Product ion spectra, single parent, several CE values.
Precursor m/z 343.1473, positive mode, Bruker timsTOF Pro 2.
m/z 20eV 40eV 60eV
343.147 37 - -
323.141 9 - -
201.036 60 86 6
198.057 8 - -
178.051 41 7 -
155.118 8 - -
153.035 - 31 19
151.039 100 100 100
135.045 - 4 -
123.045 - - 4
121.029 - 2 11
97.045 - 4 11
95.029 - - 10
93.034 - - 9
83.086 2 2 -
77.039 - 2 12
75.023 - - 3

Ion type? [M+H]+
What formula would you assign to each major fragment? 201.036 C9H7F2O3+; 151.039 C8H7O3+; 121.029 C7H5O2+; 77.039 C6H5+
Anyone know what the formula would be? C16H20F2N2O4
Molecular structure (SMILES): C1CCCCC1NC(=O)NCc1cc2c(cc1OC(F)F)OCO2
Any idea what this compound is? 1-cyclohexyl-3-{[6-(difluoromethoxy)-1,3-dioxaindan-5-yl]methyl}urea
